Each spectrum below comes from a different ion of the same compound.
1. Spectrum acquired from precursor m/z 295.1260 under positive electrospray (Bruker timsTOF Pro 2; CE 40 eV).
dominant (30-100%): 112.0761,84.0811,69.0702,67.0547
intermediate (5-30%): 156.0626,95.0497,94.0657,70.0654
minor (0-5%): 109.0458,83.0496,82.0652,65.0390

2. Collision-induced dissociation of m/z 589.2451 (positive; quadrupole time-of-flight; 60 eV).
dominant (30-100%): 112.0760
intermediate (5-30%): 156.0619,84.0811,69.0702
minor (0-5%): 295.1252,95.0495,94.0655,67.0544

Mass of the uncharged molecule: 294.1187 from 295.1260 as [M+H]+; 294.1189 from 589.2451 as [2M+H]+.
{"formula": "C15H16F2N2O2", "fragments": "from the [2M+H]+ precursor, 156.0619 C8H8F2N+; 112.0760 C6H10NO+; 95.0495 C6H7O+; 84.0811 C5H10N+; 69.0702 C5H9+", "smiles": "O=C1CCCCC(C(=O)N2CCc3c(F)ccc(F)c32)N1"}
